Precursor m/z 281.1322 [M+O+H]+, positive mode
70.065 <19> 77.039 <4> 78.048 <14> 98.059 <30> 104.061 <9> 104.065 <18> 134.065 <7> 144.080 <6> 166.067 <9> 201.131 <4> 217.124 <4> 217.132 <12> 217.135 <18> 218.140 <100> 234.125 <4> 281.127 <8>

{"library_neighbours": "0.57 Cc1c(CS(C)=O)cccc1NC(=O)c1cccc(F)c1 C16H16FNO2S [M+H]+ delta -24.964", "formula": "C14H20N2OS", "fragments": "218.140 C13H18N2O+, 217.132 C13H17N2O+, 98.059 C5H8NO+, 78.048 C6H6+, 70.065 C4H8N+", "groups": "urea; thioether; benzene ring; pyrrolidine", "smiles": "CSCc1cccc(CNC(=O)N2CCCC2)c1", "instrument": "Bruker timsTOF Pro 2", "collision_energy": "20/40/60 eV combined", "ccs": "158.3"}
